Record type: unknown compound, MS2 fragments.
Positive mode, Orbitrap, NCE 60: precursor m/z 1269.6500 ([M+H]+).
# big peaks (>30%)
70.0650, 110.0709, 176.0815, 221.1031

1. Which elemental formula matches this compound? C59H84N18O14
2. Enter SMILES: CC(C)CC(NC(=O)C(COC(C)(C)C)NC(=O)C(Cc1ccc(O)cc1)NC(=O)C(CO)NC(=O)C(Cc1c[nH]c2ccccc12)NC(=O)C(Cc1cnc[nH]1)NC(=O)C1CCC(=O)N1)C(=O)NC(CCCN=C(N)N)C(=O)N1CCCC1C(=O)NNC(N)=O
3. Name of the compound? goserelin
